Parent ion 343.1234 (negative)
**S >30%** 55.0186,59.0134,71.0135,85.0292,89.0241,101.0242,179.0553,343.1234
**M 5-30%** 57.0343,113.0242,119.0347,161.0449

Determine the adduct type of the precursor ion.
[M-H]-
Anyone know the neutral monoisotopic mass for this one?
344.1319
What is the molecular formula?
C12H24O11
Fragmentation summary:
179.0553 C6H11O6-, 89.0241 C3H5O3-, 59.0134 C2H3O2-
Key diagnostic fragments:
113.0242 = hexuronic-acid or hexose ring fragment; 59.0134 = acetate or sugar cross-ring ion
Unsaturation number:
1
Class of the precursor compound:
Lipids and lipid-like molecules > Fatty Acyls > Fatty acyl glycosides
Top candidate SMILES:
OC(C(O)CO)C(OC1OC(CO)C(O)C(O)C1O)C(O)CO
Documented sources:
Helianthus annuus
Which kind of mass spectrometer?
Orbitrap ID-X, MSn scans merged into one pseudo-MS2
Collision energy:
NCE 20/30/40/60 merged
